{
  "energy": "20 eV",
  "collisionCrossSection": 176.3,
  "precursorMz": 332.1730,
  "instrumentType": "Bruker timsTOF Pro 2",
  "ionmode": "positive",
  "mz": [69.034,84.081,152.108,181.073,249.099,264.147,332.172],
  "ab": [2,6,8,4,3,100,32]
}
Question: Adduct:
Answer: [M+H]+
Question: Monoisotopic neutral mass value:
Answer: 331.1644
Question: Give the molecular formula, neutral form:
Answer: C16H21N5O3
Question: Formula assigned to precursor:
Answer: C16H22N5O3+
Question: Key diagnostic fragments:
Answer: 84.081 = tetrahydropyridinium (piperidine type)
Question: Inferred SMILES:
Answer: Cn1c(NC2CCN(C(=O)C3CC3)CC2)c(C#N)c(=O)n(C)c1=O
